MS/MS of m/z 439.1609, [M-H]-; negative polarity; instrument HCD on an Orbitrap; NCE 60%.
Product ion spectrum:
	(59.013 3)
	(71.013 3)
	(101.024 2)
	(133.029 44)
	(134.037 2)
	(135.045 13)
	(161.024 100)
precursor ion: C21H27O10-
fragments: 161.024 C9H5O3-, 135.045 C8H7O2-, 133.029 C8H5O2-, 59.013 C2H3O2-
diagnostic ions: 59.013 = acetate or sugar cross-ring ion
formula: C21H28O10
np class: Shikimates and Phenylpropanoids; Phenylpropanoids (C6-C3); Cinnamic acids and derivatives
groups: ester, phenol, alcohol, glycoside, benzene ring
smiles: O=C(C=Cc1ccc(O)c(O)c1)OC1C(OC2CCCCC2O)OC(CO)C(O)C1O
name: Grandidentoside
reported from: Populus grandidentata
